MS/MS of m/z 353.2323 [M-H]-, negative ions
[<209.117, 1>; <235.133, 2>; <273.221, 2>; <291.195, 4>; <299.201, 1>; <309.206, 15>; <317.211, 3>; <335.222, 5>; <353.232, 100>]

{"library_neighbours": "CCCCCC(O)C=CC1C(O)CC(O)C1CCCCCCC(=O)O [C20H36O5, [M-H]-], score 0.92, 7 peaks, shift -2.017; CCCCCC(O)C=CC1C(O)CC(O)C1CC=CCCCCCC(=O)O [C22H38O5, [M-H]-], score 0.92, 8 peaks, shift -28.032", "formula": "C20H34O5", "rdbe": "4", "class": "Eicosanoids", "groups": "carboxylic acid; alcohol", "name": "(Z)-7-[(1R,3R,5S)-3,5-dihydroxy-2-[(E,3S)-3-hydroxyoct-1-enyl]cyclopentyl]hept-5-enoic acid", "smiles": "C(=CCC1C(O)CC(O)C1C=CC(O)CCCCC)CCCC(=O)O", "instrument": "Orbitrap ID-X", "collision_energy": "NCE 20"}
